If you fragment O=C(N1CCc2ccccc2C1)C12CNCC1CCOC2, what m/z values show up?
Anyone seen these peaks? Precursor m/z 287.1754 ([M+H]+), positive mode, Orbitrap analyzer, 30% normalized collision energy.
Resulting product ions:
82.0650, 18 C5H8N+
97.0647, 16 C6H9O+
125.0596, 9 C7H9O2+
126.0912, 86 C7H12NO+
134.0963, 39 C9H12N+
146.0964, 11 C10H12N+
154.0861, 100 C8H12NO2+
287.1757, 50 C17H23N2O2+
